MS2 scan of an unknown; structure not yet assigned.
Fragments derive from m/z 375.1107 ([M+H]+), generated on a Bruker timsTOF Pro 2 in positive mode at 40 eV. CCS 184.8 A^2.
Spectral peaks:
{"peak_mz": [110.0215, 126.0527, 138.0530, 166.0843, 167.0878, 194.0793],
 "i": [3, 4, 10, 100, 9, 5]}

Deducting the [M+H]+ adduct from the precursor gives 375.1107 - 1.0073 = 374.1034 Da.
Accurate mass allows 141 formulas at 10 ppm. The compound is C15H17F3N4O2S (+2.7 ppm, 8 rings plus double bonds).
What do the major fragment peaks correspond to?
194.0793 C8H11F3NO+, loss of C7H7N3OS
166.0843 C7H11F3N+, loss of C8H7N3O2S
138.0530 C5H7F3N+, loss of C10H11N3O2S
126.0527 C4H7F3N+, loss of C11H11N3O2S
Bond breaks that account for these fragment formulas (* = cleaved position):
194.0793 *C(=O)C1CCCN(CC(F)(F)F)C1
166.0843 *C1CCCN(CC(F)(F)F)C1
Formula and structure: C15H17F3N4O2S; O=C(NCc1noc(-c2cccs2)n1)C1CCCN(CC(F)(F)F)C1
